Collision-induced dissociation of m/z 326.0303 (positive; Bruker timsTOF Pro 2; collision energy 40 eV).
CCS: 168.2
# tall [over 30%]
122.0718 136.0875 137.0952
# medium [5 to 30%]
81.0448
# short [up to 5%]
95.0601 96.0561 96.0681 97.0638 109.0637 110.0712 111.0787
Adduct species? [M+H]+. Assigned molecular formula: C13H13BrFN3O. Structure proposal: Cn1c(COc2cc(F)cc(Br)c2)nnc1C1CC1.
